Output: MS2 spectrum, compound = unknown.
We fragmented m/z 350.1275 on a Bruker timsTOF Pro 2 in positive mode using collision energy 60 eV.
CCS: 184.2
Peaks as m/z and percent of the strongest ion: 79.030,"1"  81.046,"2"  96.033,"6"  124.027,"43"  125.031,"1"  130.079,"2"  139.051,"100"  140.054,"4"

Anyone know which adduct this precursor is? [M+H]+. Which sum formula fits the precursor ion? C17H21ClN3O3+. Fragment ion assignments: 139.051 C6H7N2O2+. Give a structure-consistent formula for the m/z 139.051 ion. C6H7N2O2+. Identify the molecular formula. C17H20ClN3O3. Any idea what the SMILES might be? COc1cc(C(=O)N2CC(CO)C(c3ccc(Cl)cc3)C2)nn1C. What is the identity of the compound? [(3S,4R)-4-(4-chlorophenyl)-1-(5-methoxy-1-methyl-1H-pyrazole-3-carbonyl)pyrrolidin-3-yl]methanol.
